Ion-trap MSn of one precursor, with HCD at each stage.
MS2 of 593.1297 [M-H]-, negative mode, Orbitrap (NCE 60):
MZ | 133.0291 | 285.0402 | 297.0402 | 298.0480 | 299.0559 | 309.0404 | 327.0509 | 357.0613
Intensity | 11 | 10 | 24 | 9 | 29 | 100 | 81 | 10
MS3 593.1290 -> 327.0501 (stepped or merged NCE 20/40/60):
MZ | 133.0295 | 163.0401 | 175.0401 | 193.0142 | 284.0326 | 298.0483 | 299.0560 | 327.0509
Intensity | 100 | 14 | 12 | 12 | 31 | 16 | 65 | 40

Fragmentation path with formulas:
C30H25O13- -(C13H14O6)-> C17H11O7-
FORMULA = C30H26O13
NAME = Orientin-2''-O-p-trans-coumarate
SMILES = O=C(C=Cc1ccc(O)cc1)OC1C(c2c(O)cc(O)c3c(=O)cc(-c4ccc(O)c(O)c4)oc23)OC(CO)C(O)C1O
REPORTED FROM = Trigonella foenum-graecum
